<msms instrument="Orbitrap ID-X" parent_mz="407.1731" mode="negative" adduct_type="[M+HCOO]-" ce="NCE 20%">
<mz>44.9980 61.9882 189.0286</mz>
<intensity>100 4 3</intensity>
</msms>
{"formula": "C21H22N4O2", "rdbe": "13", "smiles": "O=C(c1ccc(-n2cnnc2)cc1)N1CCC(C(O)c2ccccc2)CC1"}
